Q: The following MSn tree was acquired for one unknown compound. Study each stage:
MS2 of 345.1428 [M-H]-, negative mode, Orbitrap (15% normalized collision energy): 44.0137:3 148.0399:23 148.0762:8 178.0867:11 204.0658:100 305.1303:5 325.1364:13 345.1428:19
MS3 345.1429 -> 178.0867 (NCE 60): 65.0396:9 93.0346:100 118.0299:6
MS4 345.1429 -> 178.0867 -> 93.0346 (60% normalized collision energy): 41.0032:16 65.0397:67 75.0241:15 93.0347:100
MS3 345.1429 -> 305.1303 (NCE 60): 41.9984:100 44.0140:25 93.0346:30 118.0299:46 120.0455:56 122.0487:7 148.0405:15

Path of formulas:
C16H20F3N2O3- -(C6H8F3NO)-> C10H12NO2- -(C4H7NO)-> C6H5O-
C16H20F3N2O3- -(F2H2)-> C16H18FN2O3-
formula: C16H21F3N2O3
smiles: CC(C)C(NC(=O)NC1c2ccccc2OCC1CO)C(F)(F)F
